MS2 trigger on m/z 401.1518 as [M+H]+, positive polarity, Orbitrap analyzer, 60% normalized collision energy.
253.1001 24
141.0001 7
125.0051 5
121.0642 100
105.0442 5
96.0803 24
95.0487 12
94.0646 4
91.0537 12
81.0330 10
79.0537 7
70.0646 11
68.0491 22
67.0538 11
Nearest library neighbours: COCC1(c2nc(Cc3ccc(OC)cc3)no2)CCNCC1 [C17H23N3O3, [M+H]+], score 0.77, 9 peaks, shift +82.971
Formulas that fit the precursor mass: C15H25N6O3PS (-0.3 ppm), C13H25F5N2O4S (-2.5 ppm), C21H24N2O4S (-2.9 ppm), C17H27ClF2O6 (-4.7 ppm); 78 CHNOPSFCl formulas within 5 ppm
Identify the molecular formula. C21H24N2O4S
Fragmentation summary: 253.1001 C12H17N2O2S+; 121.0642 C8H9O+; 96.0803 C6H10N+; 95.0487 C6H7O+; 91.0537 C7H7+; 70.0646 C4H8N+; 68.0491 C4H6N+; 67.0538 C5H7+
Anyone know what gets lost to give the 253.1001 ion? C9H8O2
Resolved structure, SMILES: COc1cccc(CC(=O)N2CC3CC2CC3NS(=O)(=O)c2ccccc2)c1
